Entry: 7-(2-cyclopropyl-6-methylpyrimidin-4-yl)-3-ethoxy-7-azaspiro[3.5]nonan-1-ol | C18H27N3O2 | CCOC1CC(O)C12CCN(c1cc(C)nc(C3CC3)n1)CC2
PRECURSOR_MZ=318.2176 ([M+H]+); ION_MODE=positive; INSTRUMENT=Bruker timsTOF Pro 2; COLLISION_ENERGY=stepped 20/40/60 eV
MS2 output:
strong (>30%): 246.161 318.218
medium (5-30%): 162.103 216.150 274.192
